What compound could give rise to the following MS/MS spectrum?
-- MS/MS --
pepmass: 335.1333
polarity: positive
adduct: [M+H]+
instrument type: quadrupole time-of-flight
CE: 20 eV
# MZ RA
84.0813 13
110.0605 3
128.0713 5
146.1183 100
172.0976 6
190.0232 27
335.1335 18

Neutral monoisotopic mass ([M+H]+): 335.1333 - 1.0073 = 334.1260 Da
formula_candidates=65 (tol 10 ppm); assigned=C13H17F3N4O3; error=+2.2 ppm; rdbe=6
Main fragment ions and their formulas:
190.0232 C6H3F3N3O+, loss of C7H15NO2
172.0976 C8H14NO3+, loss of C5H4F3N3
146.1183 C7H16NO2+, loss of C6H2F3N3O
128.0713 C6H10NO2+, loss of C7H8F3N3O
84.0813 C5H10N+, loss of C8H8F3N3O3; tetrahydropyridinium (piperidine type)
Output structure O=C(Nc1ccc(C(F)(F)F)nn1)N1CCCC(OCCO)C1, formula C13H17F3N4O3.
